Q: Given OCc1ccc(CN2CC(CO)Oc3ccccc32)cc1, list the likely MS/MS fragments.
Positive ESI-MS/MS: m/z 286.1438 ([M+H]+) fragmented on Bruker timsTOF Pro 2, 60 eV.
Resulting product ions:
77.039/100 C6H5+, 79.055/3 C6H7+, 91.055/88 C7H7+, 93.034/3 C6H5O+
93.071/25 C7H9+, 103.055/5 C8H7+, 106.066/4 C7H8N+, 109.052/4 C6H7NO+
120.045/12 C7H6NO+, 121.065/4 C8H9O+, 133.052/2 C8H7NO+, 134.060/3 C8H8NO+
146.060/6 C9H8NO+
Ion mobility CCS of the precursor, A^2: 166.8
